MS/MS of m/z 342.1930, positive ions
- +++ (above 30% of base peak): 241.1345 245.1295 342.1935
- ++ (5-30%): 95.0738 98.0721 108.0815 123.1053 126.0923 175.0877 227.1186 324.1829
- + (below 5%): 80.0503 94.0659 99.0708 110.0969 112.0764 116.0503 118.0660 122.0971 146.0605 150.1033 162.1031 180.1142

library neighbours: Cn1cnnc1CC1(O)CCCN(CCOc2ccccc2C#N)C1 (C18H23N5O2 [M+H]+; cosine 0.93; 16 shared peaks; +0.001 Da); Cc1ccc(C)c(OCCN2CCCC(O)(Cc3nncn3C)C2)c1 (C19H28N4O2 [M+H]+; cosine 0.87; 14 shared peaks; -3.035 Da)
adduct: [M+H]+
formula: C18H23N5O2
smiles: Cn1cnnc1CC1(O)CCCN(CCOc2ccc(C#N)cc2)C1
instrument: Bruker timsTOF Pro 2
collision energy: 20/40/60 eV combined
ccs: 182.6
